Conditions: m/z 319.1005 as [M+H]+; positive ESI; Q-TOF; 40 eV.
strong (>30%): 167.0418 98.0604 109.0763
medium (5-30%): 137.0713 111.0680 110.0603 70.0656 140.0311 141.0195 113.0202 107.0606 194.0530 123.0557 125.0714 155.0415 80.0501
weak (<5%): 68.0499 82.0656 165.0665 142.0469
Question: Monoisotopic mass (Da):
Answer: 318.0928
Question: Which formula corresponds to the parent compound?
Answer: C15H12F2N4O2
Question: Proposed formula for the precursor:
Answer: C15H13F2N4O2+
Question: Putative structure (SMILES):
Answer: Cc1ncn(Cc2nc(-c3ccc(F)c(F)c3)no2)c(=O)c1C
